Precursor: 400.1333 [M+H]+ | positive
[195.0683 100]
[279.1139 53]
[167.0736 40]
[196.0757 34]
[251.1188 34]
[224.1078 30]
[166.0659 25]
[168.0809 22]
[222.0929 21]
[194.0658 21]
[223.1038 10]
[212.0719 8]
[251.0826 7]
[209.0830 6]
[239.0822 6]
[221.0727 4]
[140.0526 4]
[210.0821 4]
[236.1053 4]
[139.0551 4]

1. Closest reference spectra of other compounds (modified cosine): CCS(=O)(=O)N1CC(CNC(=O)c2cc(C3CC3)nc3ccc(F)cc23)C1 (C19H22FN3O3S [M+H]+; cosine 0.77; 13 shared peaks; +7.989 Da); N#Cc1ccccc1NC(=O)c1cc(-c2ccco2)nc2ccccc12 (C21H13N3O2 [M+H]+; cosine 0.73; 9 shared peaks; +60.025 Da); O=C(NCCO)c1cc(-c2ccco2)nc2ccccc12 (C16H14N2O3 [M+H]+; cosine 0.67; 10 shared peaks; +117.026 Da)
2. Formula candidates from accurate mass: C13H18F5N7S (-1.1 ppm), C20H21N3O4S (+1.9 ppm), C10H25ClF2N5O5P (+2.6 ppm), C20H22ClN5S (-6.1 ppm); 146 CHNOPSFCl formulas within 10 ppm
3. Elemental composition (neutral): C20H21N3O4S
4. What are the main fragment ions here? 279.1139 C17H15N2O2+; 251.1188 C16H15N2O+; 196.0757 C13H10NO+
5. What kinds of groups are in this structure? amide, sulfonamide, benzene ring, pyridine, furan
6. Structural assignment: CCS(=O)(=O)N1CC(CNC(=O)c2cc(-c3ccco3)nc3ccccc23)C1
7. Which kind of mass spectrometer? Bruker timsTOF Pro 2
8. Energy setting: 60 eV
9. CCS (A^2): 189.6
